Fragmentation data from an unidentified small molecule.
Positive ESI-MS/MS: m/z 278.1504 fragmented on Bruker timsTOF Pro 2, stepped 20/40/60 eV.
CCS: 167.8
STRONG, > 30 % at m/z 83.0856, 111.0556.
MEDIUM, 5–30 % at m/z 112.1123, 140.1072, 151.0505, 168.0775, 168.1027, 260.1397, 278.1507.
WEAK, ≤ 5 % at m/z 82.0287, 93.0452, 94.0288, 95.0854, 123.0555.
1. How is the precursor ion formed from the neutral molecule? [M+H]+
2. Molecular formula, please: C14H19N3O3
3. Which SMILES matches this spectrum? O=C(CNC(=O)C1CCCCC1)Nc1ncccc1O
